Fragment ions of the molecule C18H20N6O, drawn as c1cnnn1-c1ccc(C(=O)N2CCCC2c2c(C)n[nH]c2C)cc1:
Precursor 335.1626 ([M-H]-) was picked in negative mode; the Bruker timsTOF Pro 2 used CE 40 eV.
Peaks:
strong (>30%): 115.042 116.050 159.056 171.057
medium (5-30%): 131.061 134.085 135.092 141.045 143.038 144.056 147.092 307.157
weak (<5%): 119.061 120.046 121.076 129.057 169.041 190.097 198.081
